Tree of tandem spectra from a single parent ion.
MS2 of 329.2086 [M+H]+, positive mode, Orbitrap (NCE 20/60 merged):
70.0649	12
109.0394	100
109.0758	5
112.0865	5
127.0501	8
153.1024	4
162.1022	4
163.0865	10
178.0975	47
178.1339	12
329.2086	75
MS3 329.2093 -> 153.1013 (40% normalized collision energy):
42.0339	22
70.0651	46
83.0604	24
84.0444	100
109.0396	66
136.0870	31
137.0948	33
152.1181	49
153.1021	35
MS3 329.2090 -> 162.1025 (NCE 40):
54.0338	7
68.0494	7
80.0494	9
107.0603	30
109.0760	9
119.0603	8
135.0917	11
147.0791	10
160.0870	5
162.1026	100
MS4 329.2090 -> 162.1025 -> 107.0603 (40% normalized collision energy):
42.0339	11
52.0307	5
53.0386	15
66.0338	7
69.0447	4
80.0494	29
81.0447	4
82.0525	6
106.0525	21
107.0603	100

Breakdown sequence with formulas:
C17H25N6O+ -(C8H13N3O)-> C9H12N3+ -(C3H5N)-> C6H7N2+
Formula	C17H24N6O
Smiles	N1(C(=O)c2ccnn2C)CCN(c2cc(C)nc(C(C)C)n2)CC1
